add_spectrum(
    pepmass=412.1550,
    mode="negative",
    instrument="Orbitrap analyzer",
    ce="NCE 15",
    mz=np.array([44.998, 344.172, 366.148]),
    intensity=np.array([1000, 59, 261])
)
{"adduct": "[M+HCOO]-", "formula": "C17H25N3O4S", "fragments": "366.148 C17H24N3O4S-", "neutral_losses": "CH2O2 (formic acid from the adduct) to 366.148", "smiles": "COc1ccc(S(=O)(=O)N2CC(NC(=O)N3CCC(C)CC3)C2)cc1"}
